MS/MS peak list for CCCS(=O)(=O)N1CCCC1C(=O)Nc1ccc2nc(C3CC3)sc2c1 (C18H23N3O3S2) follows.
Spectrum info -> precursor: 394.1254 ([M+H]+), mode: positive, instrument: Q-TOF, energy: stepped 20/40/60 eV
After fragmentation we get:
150.0017[2%]
163.0459[3%] C9H9NS+
175.0363[3%]
176.0745[3%] C7H14NO2S+
189.0162[5%]
190.0567[22%] C10H10N2S+
217.0440[70%] C11H9N2OS+
288.1176[4%] C15H18N3OS+
394.1272[100%] C18H24N3O3S2+
CCS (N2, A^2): 200.1
